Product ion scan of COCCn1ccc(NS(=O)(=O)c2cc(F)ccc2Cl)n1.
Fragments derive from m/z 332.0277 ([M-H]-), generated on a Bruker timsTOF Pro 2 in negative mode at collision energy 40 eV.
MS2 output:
mass/charge,Relative,label
63.964,58,O2S-
81.033,444,
108.055,130,C5H6N3-
108.059,46,
128.991,219,C6H3ClF-
140.082,313,C6H10N3O-
143.007,91,
144.003,51,
144.986,72,
173.038,172,
176.035,63,
192.954,470,C6H3ClFO2S-
209.016,1000,
222.024,116,
271.972,120,C9H4ClFN3O2S-
CCS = 260.3
